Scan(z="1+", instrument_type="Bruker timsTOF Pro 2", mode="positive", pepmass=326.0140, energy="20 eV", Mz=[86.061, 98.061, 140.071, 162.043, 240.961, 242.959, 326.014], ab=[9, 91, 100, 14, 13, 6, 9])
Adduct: [M+H]+
Formula: C12H12BrN3O3
Precursor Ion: C12H13BrN3O3+
Fragments: 240.961 C8H6BrN2O2+; 162.043 C8H6N2O2+; 98.061 C5H8NO+
Smiles: O=C1CCCN1CCc1nc(-c2ccc(Br)o2)no1
